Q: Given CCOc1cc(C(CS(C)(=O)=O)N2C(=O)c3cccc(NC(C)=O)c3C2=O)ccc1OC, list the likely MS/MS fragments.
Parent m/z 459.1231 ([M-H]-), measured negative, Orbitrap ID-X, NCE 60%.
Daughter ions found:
mz = { 161.0343,63.9617,78.9851,203.0446,187.0134,160.0393,93.0007,159.0552,183.0548,291.0757,160.0267,147.0440,41.9980,185.0341,202.0496 };
intensity = { 100,99,95,29,28,17,16,6,4,4,3,3,2,2,2 };
ion = ["","","","","","","","","","","","","CNO-","",""]
